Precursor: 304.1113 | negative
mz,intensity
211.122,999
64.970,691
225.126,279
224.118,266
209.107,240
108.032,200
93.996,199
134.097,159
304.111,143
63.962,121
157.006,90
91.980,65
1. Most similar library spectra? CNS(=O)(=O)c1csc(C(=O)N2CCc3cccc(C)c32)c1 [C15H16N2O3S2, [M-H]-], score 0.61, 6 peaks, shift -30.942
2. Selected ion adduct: [M-H]-
3. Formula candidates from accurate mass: C9H22Cl2FN5O (+0.1 ppm), C10H20ClN7S (-1.2 ppm), C15H19N3O2S (-4.0 ppm), C11H15N9S (+4.8 ppm); 20 CHNOPSFCl formulas within 5 ppm
4. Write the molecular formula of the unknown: C15H19N3O2S
5. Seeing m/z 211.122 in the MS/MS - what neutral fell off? CH3NO2S
6. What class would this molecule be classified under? Organoheterocyclic compounds > Pyridines and derivatives > Pyridinesulfonamides
7. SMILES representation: c1(S(=O)(=O)NC)cccnc1Nc1cccc(C(C)C)c1
8. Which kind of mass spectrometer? Orbitrap ID-X
9. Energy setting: NCE 45
